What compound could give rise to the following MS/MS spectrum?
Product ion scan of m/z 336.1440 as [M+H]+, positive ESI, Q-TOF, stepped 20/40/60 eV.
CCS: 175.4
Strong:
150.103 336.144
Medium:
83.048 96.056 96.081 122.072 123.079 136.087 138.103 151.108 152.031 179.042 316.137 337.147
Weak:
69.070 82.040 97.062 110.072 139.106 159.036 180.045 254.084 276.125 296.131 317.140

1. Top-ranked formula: C16H16F3N5
2. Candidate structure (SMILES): N#Cc1cc(NCc2nnc3n2CCCCC3)ccc1C(F)(F)F
